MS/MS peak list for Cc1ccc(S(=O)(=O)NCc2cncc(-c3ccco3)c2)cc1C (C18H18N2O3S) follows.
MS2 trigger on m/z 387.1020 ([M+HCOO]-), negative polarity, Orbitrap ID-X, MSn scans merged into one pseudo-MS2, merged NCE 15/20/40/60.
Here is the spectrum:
m/e | 63.9619 | 64.9698 | 144.0448 | 169.0322 | 341.0962
Relative | 8 | 11 | 11 | 12 | 100
assignment | O2S- | HO2S- | C9H6NO- | C8H9O2S- | C18H17N2O3S-
